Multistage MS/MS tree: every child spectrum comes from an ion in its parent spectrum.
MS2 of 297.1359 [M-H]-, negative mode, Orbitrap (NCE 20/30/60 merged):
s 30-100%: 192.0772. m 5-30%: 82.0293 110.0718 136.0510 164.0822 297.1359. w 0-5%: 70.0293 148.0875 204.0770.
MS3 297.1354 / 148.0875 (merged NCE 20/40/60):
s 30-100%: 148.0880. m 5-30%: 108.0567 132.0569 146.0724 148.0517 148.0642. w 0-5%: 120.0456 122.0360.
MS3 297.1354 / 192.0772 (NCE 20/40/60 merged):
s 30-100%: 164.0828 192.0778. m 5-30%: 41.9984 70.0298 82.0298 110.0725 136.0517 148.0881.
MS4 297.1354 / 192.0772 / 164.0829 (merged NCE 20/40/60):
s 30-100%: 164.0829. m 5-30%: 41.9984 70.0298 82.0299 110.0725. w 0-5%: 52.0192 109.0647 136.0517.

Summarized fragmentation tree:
C16H17N4O2-, minus C8H7NO2 gives C8H10N3-
C16H17N4O2-, minus C7H7N gives C9H10N3O2-, minus CO gives C8H10N3O-
- So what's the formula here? C16H18N4O2
- Structure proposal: Cc1n[nH]c(C)c1NC(=O)C1CC(=O)N(c2ccccc2)C1
- Name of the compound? N-(3,5-dimethyl-1H-pyrazol-4-yl)-5-oxo-1-phenylpyrrolidine-3-carboxamide
